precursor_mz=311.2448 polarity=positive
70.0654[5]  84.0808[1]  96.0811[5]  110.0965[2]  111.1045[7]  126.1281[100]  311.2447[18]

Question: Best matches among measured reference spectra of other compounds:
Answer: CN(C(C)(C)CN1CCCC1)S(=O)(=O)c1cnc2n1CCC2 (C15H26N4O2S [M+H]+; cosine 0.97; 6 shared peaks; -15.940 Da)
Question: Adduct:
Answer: [M+H]+
Question: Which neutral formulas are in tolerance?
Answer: C9H30N10S (-0.1 ppm), C13H31FN4O3 (-1.6 ppm), C16H30N4O2 (+2.1 ppm), C11H31ClN8 (+4.8 ppm), C11H28F2N8 (-9.6 ppm); 7 CHNOPSFCl formulas within 10 ppm
Question: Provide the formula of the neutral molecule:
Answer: C16H30N4O2
Question: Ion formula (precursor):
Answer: C16H31N4O2+
Question: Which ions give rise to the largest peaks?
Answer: 126.1281 C8H16N+, 111.1045 C7H13N+, 96.0811 C6H10N+
Question: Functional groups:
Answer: amide; tertiary amine; urea; piperazine; pyrrolidine
Question: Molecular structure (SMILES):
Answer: CCNC(=O)N1CCN(C(=O)C(C(C)C)N2CCCC2)CC1
Question: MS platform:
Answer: Bruker timsTOF Pro 2
Question: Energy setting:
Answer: 20/40/60 eV combined
Question: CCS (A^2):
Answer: 168.1
